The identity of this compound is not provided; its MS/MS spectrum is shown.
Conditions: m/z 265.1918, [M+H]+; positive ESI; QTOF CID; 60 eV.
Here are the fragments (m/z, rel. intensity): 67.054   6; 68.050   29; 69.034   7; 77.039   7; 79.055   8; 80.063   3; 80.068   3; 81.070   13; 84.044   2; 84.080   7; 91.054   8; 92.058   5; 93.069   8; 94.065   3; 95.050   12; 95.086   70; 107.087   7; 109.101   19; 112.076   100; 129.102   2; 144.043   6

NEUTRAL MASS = 264.1838
FORMULA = C15H24N2O2
SMILES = NC(=O)CC1CCN(C(=O)CC2CC3CCC2C3)C1
